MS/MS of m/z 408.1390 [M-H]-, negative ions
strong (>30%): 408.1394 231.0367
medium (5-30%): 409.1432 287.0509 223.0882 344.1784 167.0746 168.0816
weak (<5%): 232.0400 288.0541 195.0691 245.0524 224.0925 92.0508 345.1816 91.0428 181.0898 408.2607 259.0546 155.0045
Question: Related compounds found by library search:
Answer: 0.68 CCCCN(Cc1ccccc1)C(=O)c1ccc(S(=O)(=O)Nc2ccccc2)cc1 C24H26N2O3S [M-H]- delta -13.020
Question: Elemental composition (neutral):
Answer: C22H23N3O3S
Question: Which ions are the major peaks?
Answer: 231.0367 C12H9NO2S-, 92.0508 C6H6N-
Question: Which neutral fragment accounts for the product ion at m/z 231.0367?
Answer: C10H13N2O
Question: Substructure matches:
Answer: amide; aniline nitrogen; sulfonamide; benzene ring; pyridine
Question: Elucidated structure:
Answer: CC(C)(CNC(=O)c1ccc(S(=O)(=O)Nc2ccccc2)cc1)c1ccncc1
Question: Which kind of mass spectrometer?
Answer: Bruker timsTOF Pro 2
Question: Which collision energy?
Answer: stepped 20/40/60 eV
Question: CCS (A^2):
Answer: 208.7
